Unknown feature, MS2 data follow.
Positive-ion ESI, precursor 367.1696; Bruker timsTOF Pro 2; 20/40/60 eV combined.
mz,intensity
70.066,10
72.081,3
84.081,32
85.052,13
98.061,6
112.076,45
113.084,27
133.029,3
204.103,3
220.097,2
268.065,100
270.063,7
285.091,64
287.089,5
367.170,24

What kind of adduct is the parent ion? [M+H]+. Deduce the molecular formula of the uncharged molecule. C18H26N2O4S. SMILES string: O=C(COc1ccc(S(=O)(=O)NC2CCCCC2)cc1)N1CCCC1.
